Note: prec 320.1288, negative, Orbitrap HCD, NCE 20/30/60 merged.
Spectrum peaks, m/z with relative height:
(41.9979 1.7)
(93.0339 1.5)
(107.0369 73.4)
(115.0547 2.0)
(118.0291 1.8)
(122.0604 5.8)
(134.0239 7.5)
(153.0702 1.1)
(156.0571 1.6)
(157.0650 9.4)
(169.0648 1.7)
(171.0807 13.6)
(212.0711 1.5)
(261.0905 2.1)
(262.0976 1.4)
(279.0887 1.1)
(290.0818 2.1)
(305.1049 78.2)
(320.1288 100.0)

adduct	[M-H]-
neutral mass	321.1365
fragments	305.1049 C19H15NO3-, 171.0807 C12H11O-, 157.0650 C11H9O-, 134.0239 C7H4NO2-, 107.0369 C6H5NO-
neutral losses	CH3 (a methyl radical) to 305.1049
formula	C20H19NO3
smiles	CCc1oc(-c2ccccc2)cc1C(=O)Nc1ccc(OC)cc1
